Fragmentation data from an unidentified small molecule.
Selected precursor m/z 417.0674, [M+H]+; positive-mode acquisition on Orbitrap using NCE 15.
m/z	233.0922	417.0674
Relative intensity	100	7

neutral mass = 416.0598
formula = C20H17ClN2O4S
rdbe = 13
smiles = COc1ccc(NC(=O)c2ccco2)cc1NC(=O)CSc1ccc(Cl)cc1
